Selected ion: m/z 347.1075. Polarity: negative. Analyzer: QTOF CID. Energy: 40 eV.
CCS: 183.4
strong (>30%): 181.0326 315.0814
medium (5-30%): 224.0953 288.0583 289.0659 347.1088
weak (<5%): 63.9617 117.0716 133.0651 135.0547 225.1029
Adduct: [M-H]-
Candidate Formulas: C17H20N2O4S (+1.1 ppm), C14H21FN2O5S (-2.1 ppm), C18H16N6S (-2.7 ppm); 92 CHNOPSFCl formulas within 10 ppm
Formula: C17H20N2O4S
Fragments: 315.0814 C16H15N2O3S-, 288.0583 C14H12N2O3S-, 181.0326 C9H9O2S-
Name: N-[1-(2-methoxyethyl)-6-oxo-1,6-dihydropyridin-3-yl]-2,3-dihydro-1H-indene-5-sulfonamide
Smiles: COCCn1cc(NS(=O)(=O)c2ccc3c(c2)CCC3)ccc1=O
